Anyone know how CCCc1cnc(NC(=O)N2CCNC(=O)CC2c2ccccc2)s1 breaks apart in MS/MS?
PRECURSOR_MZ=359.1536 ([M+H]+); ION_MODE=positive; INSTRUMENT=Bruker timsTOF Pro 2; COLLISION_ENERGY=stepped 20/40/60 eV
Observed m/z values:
- Strong, > 30 %: 169.0437 [C7H9N2OS+]	174.0920 [C11H12NO+]	191.1187 [C11H15N2O+]
- Medium, 5–30 %: 86.0601 [C4H8NO+]	103.0543 [C8H7+]	126.9966 [C4H3N2OS+]	131.0496 [C9H7O+]	140.0043 [C5H4N2OS+]	143.0644 [C6H11N2S+]	171.0404	175.0912
- Weak, ≤ 5 %: 106.0660 [C7H8N+]
